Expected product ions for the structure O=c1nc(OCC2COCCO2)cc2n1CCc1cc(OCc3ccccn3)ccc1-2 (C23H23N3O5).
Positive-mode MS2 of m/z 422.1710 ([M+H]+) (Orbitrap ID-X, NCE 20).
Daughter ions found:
tall:
101.0591 [C5H9O2+] 322.1190 [C18H16N3O3+] 422.1722 [C23H24N3O5+]
medium:
57.0331 [C3H5O+]
short:
45.0333 [C2H5O+] 59.0487 [C3H7O+]
